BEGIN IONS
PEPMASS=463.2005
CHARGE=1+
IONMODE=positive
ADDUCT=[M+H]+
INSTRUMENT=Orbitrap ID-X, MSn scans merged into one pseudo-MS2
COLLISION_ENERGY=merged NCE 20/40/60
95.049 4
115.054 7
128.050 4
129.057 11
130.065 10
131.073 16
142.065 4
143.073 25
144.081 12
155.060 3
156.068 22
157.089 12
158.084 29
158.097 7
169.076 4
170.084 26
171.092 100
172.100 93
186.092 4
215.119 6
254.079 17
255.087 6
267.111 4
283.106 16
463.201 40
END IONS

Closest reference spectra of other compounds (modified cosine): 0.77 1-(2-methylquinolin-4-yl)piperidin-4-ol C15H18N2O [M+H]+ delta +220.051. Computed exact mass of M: 462.1930. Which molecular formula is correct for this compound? C25H26F4N2O2. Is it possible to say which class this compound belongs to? Organoheterocyclic compounds > Quinolines and derivatives > Aminoquinolines and derivatives. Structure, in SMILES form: Cc1ccc2c(NCC(O)(CC(C)(C)c3cc(F)cc4c3OCC4)C(F)(F)F)cccc2n1. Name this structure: Mapracorat.
